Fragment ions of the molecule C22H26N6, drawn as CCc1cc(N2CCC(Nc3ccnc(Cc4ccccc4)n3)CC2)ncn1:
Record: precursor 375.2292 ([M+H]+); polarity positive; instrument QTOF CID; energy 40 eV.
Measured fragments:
strong (over 30%) | 136.087 [C7H10N3+], 190.135 [C11H16N3+]
medium (5 to 30%) | 186.104 [C11H12N3+], 162.103 [C9H12N3+], 375.229 [C22H27N6+], 198.102 [C12H12N3+]
weak (up to 5%) | 224.118 [C14H14N3+], 135.093 [C8H11N2+]
CCS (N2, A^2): 203.8
